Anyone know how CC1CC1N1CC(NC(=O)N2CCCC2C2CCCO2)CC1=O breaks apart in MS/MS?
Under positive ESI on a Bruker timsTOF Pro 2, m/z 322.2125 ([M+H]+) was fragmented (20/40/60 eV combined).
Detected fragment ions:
322.213 56 C17H28N3O3+
185.129 84 C9H17N2O2+
168.102 80 C9H14NO2+
142.123 100 C8H16NO+
140.107 60 C8H14NO+
138.092 80 C8H12NO+
125.096 6 C8H13O+
124.112 30 C8H14N+
110.097 35 C7H12N+
96.081 16 C6H10N+
96.045 19 C5H6NO+
84.045 15 C4H6NO+
82.066 10 C5H8N+
79.054 6 C6H7+
70.065 12 C4H8N+
68.050 8 C4H6N+
